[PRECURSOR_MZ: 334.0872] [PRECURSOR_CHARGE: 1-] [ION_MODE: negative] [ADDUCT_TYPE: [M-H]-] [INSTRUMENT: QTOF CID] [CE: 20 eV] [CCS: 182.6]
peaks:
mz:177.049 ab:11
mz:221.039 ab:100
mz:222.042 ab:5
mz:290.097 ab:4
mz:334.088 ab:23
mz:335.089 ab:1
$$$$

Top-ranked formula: C15H17N3O4S. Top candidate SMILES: Cc1cc(C(=O)N2CCOCC2C(=O)O)c(C)n1-c1nccs1.
